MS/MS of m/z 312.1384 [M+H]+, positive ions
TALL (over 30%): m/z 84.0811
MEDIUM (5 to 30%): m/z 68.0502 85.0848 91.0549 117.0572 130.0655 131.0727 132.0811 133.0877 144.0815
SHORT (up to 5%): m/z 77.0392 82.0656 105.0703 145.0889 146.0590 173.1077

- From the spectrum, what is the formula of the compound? C14H21N3O3S
- Peak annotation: 144.0815 C10H10N+, 132.0811 C9H10N+, 131.0727 C9H9N+, 130.0655 C9H8N+, 117.0572 C8H7N+, 84.0811 C5H10N+, 77.0392 C6H5+, 68.0502 C4H6N+
- Structure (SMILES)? Cc1cc(S(N)(=O)=O)cc(NC(=O)CN(C)C2CC2)c1C
- Instrument: Bruker timsTOF Pro 2
- Energy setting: 60 eV
- Collision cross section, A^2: 176.4
